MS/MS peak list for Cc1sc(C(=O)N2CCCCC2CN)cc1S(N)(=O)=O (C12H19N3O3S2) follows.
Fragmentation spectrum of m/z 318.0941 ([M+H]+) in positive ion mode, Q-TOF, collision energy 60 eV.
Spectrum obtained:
94.9958|100,
186.9524|30,
203.9789|15,
158.9573|12,
157.9497|11,
79.0555|8,
122.9904|8,
138.9853|7,
98.0973|6,
81.0710|5,
68.9807|5,
130.9626|5,
110.9909|4,
129.9542|4,
112.9523|3,
113.9597|2
